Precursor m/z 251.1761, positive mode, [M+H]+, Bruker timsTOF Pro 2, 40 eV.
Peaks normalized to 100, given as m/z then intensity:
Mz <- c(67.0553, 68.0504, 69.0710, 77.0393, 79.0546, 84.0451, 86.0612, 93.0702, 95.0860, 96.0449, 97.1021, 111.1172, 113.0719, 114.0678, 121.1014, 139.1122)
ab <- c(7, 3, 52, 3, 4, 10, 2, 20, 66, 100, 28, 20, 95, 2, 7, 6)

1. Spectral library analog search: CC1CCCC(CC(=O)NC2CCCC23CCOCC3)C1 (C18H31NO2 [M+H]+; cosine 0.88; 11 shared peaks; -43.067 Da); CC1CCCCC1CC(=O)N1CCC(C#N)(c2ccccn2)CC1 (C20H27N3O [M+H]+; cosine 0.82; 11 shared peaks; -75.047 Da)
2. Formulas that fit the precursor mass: C7H22N8S (0.0 ppm), C14H22N2O2 (+2.8 ppm), C13H27ClO2 (-4.5 ppm), C9H23ClN6 (+6.2 ppm), C7H19FN8O (+8.9 ppm); 7 CHNOPSFCl formulas within 10 ppm
3. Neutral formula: C14H22N2O2
4. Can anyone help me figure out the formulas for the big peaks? 113.0719 C5H9N2O+, 96.0449 C5H6NO+, 95.0860 C7H11+
5. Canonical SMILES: C1(C)CCCCC1CC(=O)NCc1nocc1C
6. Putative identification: N-[(4-methyl-1,2-oxazol-3-yl)methyl]-2-(2-methylcyclohexyl)acetamide
